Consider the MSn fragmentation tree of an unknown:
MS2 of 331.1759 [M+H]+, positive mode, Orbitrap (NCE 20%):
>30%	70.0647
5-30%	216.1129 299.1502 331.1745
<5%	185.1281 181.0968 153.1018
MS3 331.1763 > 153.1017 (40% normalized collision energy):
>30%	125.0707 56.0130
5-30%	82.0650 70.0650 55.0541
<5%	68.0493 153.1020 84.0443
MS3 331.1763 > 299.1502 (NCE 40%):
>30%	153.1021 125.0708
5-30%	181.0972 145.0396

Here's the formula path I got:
C17H23N4O3+ -(C9H10N2O2)-> C8H13N2O+
C17H23N4O3+ -(CH4O)-> C16H19N4O2+
Q: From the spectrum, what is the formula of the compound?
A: C17H22N4O3
Q: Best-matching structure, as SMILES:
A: COCCCNC(=O)N1CCCC1c1nc(-c2ccccc2)no1
